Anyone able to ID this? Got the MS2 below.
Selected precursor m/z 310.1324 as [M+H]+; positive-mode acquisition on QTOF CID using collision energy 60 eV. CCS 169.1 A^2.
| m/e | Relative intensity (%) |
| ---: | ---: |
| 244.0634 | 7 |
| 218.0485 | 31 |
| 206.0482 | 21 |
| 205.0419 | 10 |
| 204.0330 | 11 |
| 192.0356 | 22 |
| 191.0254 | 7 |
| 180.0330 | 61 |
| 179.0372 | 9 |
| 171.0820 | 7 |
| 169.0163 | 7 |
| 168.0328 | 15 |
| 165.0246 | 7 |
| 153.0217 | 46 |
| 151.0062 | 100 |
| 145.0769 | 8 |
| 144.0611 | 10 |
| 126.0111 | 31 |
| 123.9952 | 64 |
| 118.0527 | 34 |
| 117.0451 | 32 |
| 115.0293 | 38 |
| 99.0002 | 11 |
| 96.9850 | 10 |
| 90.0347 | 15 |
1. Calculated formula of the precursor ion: C15H21ClN3O2+
2. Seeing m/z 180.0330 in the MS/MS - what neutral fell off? C7H14O2
3. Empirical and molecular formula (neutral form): C15H20ClN3O2
4. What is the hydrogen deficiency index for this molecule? 7
5. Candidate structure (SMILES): COCC1CN(c2ncc(Cl)c(C)c2C#N)CC(C)(C)O1
